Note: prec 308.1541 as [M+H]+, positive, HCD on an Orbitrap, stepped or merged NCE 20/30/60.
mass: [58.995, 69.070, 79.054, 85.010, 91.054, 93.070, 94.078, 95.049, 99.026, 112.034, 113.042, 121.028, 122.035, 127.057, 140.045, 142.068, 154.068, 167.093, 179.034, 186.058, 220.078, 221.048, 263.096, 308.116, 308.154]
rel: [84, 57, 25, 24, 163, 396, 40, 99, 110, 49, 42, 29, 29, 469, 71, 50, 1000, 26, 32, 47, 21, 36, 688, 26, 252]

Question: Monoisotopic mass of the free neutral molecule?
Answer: 307.1467
Question: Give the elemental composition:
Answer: C14H21N5OS
Question: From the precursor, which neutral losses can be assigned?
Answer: C2H7N (dimethylamine or ethylamine) to 263.096
Question: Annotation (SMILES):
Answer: CN(C)C(=O)c1cn[nH]c1NCc1ncc(C(C)(C)C)s1
